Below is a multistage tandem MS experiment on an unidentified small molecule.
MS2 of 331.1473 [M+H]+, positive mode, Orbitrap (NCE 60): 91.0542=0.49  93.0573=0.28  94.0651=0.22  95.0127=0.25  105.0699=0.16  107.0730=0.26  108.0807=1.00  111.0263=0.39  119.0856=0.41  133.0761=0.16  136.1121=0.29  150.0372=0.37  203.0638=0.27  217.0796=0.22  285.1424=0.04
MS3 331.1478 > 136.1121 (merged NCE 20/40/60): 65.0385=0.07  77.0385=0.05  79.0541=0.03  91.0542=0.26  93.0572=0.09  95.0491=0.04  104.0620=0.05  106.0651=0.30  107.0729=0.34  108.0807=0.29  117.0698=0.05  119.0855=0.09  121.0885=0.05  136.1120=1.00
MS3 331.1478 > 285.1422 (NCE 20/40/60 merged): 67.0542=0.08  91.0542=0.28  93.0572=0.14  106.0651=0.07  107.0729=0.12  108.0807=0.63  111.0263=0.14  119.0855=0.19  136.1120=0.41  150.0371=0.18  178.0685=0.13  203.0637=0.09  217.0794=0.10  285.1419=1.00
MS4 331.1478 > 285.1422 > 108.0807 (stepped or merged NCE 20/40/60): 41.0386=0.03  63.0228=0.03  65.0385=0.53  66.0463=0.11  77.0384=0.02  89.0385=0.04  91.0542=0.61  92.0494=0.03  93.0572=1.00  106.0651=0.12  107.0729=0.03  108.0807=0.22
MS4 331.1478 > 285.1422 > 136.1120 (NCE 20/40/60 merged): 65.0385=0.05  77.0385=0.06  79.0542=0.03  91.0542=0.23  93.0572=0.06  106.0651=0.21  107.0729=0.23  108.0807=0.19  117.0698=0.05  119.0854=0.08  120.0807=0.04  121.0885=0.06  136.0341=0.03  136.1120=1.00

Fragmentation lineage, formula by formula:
C18H23N2O2S+ -(CH2O2)-> C17H21N2S+ -(C10H11NS)-> C7H10N+
FORMULA: C18H22N2O2S
NAME: 5-Methyl-3-propyl-5-(2-p-tolylamino-thiazol-4-yl)-dihydro-furan-2-one
SMILES: CCCC1CC(C)(c2csc(Nc3ccc(C)cc3)n2)OC1=O
